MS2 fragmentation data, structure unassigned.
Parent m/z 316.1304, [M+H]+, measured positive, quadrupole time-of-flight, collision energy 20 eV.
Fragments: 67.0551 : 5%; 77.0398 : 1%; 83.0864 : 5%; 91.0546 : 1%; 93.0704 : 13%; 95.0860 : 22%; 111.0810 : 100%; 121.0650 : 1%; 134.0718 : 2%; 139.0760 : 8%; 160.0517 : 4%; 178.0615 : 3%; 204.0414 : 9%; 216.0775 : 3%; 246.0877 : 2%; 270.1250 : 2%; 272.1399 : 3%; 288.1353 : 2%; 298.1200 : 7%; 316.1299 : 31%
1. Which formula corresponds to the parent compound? C16H17N3O4
2. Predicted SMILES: CC1(C(=O)Nc2cccc(-c3noc(=O)[nH]3)c2)CC2CCC1O2
3. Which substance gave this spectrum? 2-methyl-N-[3-(5-oxo-4,5-dihydro-1,2,4-oxadiazol-3-yl)phenyl]-7-oxabicyclo[2.2.1]heptane-2-carboxamide
